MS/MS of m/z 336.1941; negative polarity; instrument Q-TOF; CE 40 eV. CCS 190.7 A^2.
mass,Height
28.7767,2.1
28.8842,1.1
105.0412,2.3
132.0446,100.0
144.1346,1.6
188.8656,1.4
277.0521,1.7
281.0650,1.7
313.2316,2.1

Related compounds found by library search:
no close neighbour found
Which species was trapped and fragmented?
[M-H]-
MolecularFormula:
C18H23N7
Product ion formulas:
132.0446 C6H4N4-
What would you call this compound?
5-({[(2R,3S)-1-cyclopropyl-2-(1-methyl-1H-pyrazol-5-yl)piperidin-3-yl]methyl}amino)pyrazine-2-carbonitrile
Predicted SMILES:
Cn1nccc1C1C(CNc2cnc(C#N)cn2)CCCN1C1CC1
